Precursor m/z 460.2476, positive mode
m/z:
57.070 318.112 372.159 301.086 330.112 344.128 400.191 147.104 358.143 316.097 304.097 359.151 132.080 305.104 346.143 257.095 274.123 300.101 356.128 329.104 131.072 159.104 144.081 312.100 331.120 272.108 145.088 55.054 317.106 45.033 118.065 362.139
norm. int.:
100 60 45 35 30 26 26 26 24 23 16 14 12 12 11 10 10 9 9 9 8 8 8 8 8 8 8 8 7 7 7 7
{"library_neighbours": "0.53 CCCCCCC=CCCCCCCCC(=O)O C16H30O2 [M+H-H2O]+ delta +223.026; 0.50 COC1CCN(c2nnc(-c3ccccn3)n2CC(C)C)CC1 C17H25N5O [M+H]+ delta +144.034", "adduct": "[M+H]+", "candidate_formulas": "C29H33NO4 (-1.4 ppm), C21H35ClFN5O3 (-2.0 ppm), C22H38FN3O2S2 (+3.0 ppm), C22H39ClN3O3P (-3.1 ppm); 60 CHNOPSFCl formulas within 5 ppm", "formula": "C29H33NO4", "fragments": "372.159 C24H22NO3+; 330.112 C21H16NO3+; 318.112 C20H16NO3+; 301.086 C20H13O3+; 57.070 C4H9+", "groups": "carboxylic acid, alcohol, aniline nitrogen, benzene ring, pyrrolidine", "smiles": "CC(C)(C)c1cc(-c2cc(-c3ccc(C(=O)O)cc3)ccc2OCCO)ccc1N1CCCC1", "name": "Trifarotene", "instrument": "Orbitrap ID-X", "collision_energy": "NCE 60%"}
